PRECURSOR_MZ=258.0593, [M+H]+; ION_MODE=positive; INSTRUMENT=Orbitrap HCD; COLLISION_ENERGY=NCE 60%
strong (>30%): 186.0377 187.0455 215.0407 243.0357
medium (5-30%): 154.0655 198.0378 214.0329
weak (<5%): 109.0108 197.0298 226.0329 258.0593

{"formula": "C14H11NO2S", "groups": "phenol; methoxy; benzene ring; thiazole", "smiles": "COc1cc(-c2nc3ccccc3s2)ccc1O"}
